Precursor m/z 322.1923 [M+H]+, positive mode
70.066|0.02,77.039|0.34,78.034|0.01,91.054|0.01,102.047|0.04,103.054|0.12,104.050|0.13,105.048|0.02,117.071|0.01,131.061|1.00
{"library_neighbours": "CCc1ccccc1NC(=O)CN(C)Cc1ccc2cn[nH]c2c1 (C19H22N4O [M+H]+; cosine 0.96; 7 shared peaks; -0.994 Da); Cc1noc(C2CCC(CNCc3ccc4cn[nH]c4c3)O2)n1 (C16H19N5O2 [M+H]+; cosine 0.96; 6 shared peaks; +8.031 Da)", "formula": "C20H23N3O", "fragments": "131.061 C8H7N2+; 103.054 C8H7+; 102.047 C8H6+; 77.039 C6H5+", "diagnostic_ions": "77.039 = phenyl", "rdbe": "11", "smiles": "OCC1CN(Cc2ccc3cn[nH]c3c2)CCC1c1ccccc1", "instrument": "Bruker timsTOF Pro 2", "collision_energy": "60 eV", "ccs": "182.3"}
